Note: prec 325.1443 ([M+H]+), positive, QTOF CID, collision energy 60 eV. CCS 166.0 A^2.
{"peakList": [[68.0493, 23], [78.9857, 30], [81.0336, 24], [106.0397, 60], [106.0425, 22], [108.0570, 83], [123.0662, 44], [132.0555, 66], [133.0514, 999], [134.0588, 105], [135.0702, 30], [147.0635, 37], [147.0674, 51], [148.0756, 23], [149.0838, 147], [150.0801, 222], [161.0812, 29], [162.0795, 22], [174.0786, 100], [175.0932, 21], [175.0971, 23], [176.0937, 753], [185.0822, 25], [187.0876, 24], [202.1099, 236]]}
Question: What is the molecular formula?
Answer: C13H20N6O2S
Question: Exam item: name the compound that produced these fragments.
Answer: 1-(2-methanesulfonylethyl)-4-{1-methyl-1H-pyrazolo[3,4-d]pyrimidin-4-yl}piperazine
Question: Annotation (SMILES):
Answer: Cn1ncc2c(N3CCN(CCS(C)(=O)=O)CC3)ncnc21
